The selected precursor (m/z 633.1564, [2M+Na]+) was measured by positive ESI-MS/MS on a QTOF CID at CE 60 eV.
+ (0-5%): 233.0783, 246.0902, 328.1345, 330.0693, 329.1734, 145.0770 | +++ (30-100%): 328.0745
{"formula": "C14H15N3O3S", "smiles": "CS(=O)(=O)c1cc(-c2noc(CC3C=CCC3)n2)ccn1"}
